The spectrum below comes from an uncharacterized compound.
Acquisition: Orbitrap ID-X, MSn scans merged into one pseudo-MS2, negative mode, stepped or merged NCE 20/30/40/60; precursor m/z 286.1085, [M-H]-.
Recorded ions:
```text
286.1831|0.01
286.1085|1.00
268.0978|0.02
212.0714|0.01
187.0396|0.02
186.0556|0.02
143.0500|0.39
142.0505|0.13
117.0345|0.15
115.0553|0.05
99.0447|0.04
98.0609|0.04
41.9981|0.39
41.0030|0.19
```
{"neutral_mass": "287.1158", "precursor_ion": "C16H16NO4-", "formula": "C16H17NO4", "rdbe": "9", "smiles": "O=C(O)CCCCNC(=O)c1occc1-c1ccccc1"}
